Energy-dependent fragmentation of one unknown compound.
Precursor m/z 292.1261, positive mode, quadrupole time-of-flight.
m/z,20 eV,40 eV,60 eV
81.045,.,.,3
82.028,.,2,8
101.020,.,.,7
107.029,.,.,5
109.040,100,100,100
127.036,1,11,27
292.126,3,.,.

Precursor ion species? [M+H]+
Determine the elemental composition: C15H15F2N3O
Give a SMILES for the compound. Cn1cc(C(=O)N(Cc2c(F)cccc2F)C2CC2)cn1
